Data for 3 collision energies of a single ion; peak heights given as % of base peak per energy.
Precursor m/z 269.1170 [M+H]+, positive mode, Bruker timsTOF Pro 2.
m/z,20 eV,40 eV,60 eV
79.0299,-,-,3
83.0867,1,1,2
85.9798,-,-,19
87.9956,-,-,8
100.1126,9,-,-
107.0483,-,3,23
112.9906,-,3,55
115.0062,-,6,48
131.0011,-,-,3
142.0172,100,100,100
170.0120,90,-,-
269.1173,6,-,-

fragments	170.0120 C6H5ClN3O+, 142.0172 C5H5ClN3+, 115.0062 C4H4ClN2+, 112.9906 C4H2ClN2+, 107.0483 C7H7O+
formula	C12H17ClN4O
smiles	C(Nc1ncc(Cl)cn1)C(=O)NC1CCCCC1
